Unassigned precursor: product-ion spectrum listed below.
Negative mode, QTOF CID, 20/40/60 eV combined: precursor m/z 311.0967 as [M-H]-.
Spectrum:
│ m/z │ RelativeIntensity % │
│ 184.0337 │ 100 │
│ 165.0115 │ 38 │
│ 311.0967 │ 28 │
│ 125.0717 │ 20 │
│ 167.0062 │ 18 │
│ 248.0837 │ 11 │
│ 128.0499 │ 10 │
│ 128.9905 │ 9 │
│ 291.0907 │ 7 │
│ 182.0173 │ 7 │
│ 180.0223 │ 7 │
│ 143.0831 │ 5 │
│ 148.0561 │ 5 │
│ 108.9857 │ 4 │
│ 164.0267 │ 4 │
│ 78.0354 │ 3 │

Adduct [M-H]- -> M = 311.0967 + 1.0073 = 312.1040 Da
Taking C15H18ClFN2O2 from the 48 candidates at 10 ppm (-0.3 ppm error, RDBE 7).
Fragment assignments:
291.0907 C15H16ClN2O2-, loss of hydrogen fluoride (FH)
248.0837 C14H15ClNO-, loss of CH2FNO
184.0337 C9H8ClFN-, loss of C6H9NO2
180.0223 C9H7ClNO-, loss of C6H10FNO
128.9905 C6H3ClF-, loss of C9H14N2O2
128.0499 C9H6N-, loss of C6H11ClFNO2
125.0717 C6H9N2O-, loss of C9H8ClFO
Fragment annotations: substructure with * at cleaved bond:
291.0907 *c1cc(C2CC2NC(=O)NC2CCOCC2)ccc1Cl
184.0337 *NC1CC1c1ccc(Cl)c(F)c1
128.9905 *c1ccc(Cl)c(F)c1
Which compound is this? 3-[(1R,2S)-2-(4-chloro-3-fluorophenyl)cyclopropyl]-1-(oxan-4-yl)urea, C15H18ClFN2O2, SMILES O=C(NC1CCOCC1)NC1CC1c1ccc(Cl)c(F)c1.
